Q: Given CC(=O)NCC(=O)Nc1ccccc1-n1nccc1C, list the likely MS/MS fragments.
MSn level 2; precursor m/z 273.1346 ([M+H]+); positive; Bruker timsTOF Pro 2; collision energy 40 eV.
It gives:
abundant (over 30%): 133.076 [C8H9N2+] / 174.103 [C10H12N3+] / 92.049 [C6H6N+]. less abundant (5 to 30%): 132.068 [C8H8N2+] / 157.077 [C10H9N2+]. low abundance (up to 5%): 119.061 [C7H7N2+] / 106.066 [C7H8N+].
Collision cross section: 156.8
